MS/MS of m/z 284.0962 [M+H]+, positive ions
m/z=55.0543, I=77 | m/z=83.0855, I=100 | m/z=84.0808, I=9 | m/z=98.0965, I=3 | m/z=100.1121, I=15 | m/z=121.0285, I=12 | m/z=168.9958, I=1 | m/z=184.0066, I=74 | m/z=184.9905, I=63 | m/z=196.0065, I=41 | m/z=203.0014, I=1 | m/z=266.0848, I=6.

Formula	C13H17NO4S
Diagnostic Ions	84.0808 = tetrahydropyridinium (piperidine type)
Smiles	CC1CCCCN1S(=O)(=O)c1ccccc1C(=O)O
Instrument	Orbitrap ID-X
Collision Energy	NCE 30%
